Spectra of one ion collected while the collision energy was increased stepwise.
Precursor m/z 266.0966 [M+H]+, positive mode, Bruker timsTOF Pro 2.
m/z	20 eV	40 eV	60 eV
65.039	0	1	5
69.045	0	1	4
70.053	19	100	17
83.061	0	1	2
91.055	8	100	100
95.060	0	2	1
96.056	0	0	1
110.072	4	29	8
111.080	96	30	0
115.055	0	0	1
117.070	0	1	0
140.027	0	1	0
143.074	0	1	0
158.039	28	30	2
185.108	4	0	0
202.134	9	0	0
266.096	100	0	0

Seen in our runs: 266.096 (C12H16N3O2S+) tops the low-energy scan, 91.055 (C7H7+) tops the high-energy scan.
Chemical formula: C12H15N3O2S
Common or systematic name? N-(3,5-dimethyl-1H-pyrazol-4-yl)-1-phenylmethanesulfonamide
SMILES: Cc1n[nH]c(C)c1NS(=O)(=O)Cc1ccccc1
